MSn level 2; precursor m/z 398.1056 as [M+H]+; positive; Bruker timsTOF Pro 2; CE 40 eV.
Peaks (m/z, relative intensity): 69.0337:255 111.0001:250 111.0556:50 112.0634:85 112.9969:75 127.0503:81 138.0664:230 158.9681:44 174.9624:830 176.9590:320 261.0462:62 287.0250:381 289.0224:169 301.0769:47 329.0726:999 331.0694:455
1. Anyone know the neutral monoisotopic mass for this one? 397.0975
2. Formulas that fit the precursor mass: C16H20ClN5O3S (+2.0 ppm), C15H24ClNO7S (+5.3 ppm), C17H19NO10 (-6.5 ppm); 172 CHNOPSFCl formulas within 10 ppm
3. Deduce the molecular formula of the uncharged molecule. C16H20ClN5O3S
4. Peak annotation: 329.0726 C14H18ClN2O3S+, 287.0250 C11H12ClN2O3S+, 174.9624 C6H4ClO2S+
5. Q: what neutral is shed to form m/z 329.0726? C2H3N3
6. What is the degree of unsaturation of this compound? 9
7. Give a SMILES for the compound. CC(Cn1cncn1)C(=O)N1CCN(S(=O)(=O)c2ccc(Cl)cc2)CC1
8. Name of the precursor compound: 1-[4-(4-chlorobenzenesulfonyl)piperazin-1-yl]-2-methyl-3-(1H-1,2,4-triazol-1-yl)propan-1-one
